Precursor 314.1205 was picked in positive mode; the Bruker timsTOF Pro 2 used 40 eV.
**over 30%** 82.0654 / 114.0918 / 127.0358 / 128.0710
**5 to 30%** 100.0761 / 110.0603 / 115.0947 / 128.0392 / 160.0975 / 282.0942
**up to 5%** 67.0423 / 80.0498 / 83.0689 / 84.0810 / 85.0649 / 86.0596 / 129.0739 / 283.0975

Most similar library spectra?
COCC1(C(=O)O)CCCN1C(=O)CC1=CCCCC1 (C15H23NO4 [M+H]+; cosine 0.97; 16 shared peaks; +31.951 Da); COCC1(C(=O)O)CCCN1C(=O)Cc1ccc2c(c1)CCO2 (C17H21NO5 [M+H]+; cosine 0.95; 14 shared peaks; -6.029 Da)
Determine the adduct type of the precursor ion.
[M+H]+
What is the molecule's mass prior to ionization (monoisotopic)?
313.1126
Which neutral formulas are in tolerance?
C15H17F2NO4 (+2.1 ppm), C10H21ClFN5OS (-2.3 ppm), C15H18ClF2N3 (-8.0 ppm), C12H21F2NO4S (-8.7 ppm); 43 CHNOPSFCl formulas within 10 ppm
Write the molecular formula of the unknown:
C15H17F2NO4
Precursor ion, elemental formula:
C15H18F2NO4+
SMILES:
COCC1(C(=O)O)CCCN1C(=O)Cc1c(F)cccc1F
Which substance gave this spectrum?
1-[2-(2,6-difluorophenyl)acetyl]-2-(methoxymethyl)pyrrolidine-2-carboxylic acid
